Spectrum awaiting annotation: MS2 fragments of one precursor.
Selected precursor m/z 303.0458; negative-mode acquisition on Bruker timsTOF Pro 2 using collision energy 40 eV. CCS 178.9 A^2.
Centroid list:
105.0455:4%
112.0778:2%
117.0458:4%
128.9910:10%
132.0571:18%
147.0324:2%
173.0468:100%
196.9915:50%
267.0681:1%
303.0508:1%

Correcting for [M-H]-, the parent compound comes out at 303.0458 + 1.0073 = 304.0531 Da.
74 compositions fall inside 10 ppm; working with C14H10ClFN4O (+1.2 ppm; RDBE 11).
Proposed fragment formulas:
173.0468 C8H5N4O-, loss of C6H4ClF
132.0571 C7H6N3-, loss of C7H3ClFNO
128.9910 C6H3ClF-, loss of C8H6N4O
117.0458 C7H5N2-, loss of C7H4ClFN2O
Proposed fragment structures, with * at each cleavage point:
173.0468 *C(=O)Nc1nnc2cc(C)ccn12
132.0571 *c1nnc2cc(C)ccn12
128.9910 *c1cc(F)ccc1Cl
The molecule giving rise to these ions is Cc1ccn2c(NC(=O)c3cc(F)ccc3Cl)nnc2c1 (C14H10ClFN4O).
